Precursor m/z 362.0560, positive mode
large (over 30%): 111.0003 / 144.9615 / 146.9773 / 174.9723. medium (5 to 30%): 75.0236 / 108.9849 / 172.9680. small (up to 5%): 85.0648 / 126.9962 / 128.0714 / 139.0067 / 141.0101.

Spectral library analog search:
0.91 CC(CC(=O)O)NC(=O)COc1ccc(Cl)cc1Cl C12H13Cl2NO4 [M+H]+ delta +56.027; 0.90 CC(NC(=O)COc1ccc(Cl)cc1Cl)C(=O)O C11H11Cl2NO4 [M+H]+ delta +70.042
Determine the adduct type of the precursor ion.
[M+H]+
Formulas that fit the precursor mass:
C15H17Cl2NO5 (+1.0 ppm), C14H11N5O5S (+1.8 ppm), C15H13ClN5O2P (-2.3 ppm); 132 CHNOPSFCl formulas within 10 ppm
Which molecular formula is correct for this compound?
C15H17Cl2NO5
Ion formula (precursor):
C15H18Cl2NO5+
Q: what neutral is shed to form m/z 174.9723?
C8H13NO4
Inferred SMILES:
O=C(O)CN(C(=O)COc1ccc(Cl)cc1Cl)C1CCOCC1
Which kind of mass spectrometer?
Bruker timsTOF Pro 2
Energy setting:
60 eV
CCS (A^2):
182.6
